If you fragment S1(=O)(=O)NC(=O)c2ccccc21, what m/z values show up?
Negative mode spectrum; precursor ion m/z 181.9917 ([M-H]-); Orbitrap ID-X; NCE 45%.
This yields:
41.9981(100%) CNO-;61.9701(6%) NOS-;105.9601(8%) CNO3S-;181.9915(28%) C7H4NO3S-
